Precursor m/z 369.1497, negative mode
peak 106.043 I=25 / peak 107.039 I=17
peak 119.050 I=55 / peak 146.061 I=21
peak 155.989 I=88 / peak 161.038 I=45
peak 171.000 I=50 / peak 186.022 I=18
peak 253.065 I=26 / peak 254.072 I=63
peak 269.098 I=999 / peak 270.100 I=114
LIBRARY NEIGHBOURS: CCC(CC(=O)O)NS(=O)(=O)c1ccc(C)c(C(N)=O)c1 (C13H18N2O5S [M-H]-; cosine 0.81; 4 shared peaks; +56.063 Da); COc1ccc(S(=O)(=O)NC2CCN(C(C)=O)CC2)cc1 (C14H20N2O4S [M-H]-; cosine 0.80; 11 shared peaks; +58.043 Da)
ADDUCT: [M-H]-
FORMULA: C17H26N2O5S
SMILES: COc1ccc(S(=O)(=O)NC2CCN(C(=O)OC(C)(C)C)CC2)cc1
INSTRUMENT: Bruker timsTOF Pro 2
COLLISION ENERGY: 40 eV
CCS: 198.0
